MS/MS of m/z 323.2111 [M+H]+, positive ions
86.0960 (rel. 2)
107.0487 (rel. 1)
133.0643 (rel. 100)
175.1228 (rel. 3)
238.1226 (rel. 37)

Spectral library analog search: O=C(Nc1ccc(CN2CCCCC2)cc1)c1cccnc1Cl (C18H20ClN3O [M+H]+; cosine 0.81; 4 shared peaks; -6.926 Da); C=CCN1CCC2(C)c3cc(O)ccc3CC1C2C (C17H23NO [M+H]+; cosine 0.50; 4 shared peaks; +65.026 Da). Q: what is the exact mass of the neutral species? 322.2045. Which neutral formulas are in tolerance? C13H30N4O3S (-0.1 ppm), C16H26F4N2 (+1.9 ppm), C21H26N2O (-2.1 ppm), C14H23FN8 (+2.6 ppm), C13H28ClFN6 (-3.0 ppm); 7 CHNOPSFCl formulas within 5 ppm. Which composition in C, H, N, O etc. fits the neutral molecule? C21H26N2O. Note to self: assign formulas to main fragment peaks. 238.1226 C16H16NO+; 133.0643 C9H9O+. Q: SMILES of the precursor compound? c1(C)ccc(C(=O)Nc2ccc(CN3CCCCC3)cc2)cc1C. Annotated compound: 3,4-dimethyl-N-[4-(1-piperidinylmethyl)phenyl]benzamide. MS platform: Orbitrap ID-X. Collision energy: NCE 30%.
